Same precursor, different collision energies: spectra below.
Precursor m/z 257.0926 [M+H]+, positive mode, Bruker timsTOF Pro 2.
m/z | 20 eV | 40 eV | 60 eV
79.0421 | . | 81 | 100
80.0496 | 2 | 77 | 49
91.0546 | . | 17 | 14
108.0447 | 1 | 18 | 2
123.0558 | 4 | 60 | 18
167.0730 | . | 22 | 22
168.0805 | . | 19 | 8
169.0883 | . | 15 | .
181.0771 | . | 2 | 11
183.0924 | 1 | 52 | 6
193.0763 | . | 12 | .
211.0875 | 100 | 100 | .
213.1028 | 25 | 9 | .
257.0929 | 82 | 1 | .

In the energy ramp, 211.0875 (C13H11N2O+) starts as the base peak and 79.0421 (C5H5N+) ends as it.
What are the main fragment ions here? 213.1028 C13H13N2O+; 211.0875 C13H11N2O+; 193.0763 C13H9N2+; 183.0924 C12H11N2+; 181.0771 C12H9N2+; 123.0558 C6H7N2O+; 108.0447 C6H6NO+; 91.0546 C7H7+. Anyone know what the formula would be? C14H12N2O3. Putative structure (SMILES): c1cnccc1C(=O)NC(C(=O)O)c1ccccc1.
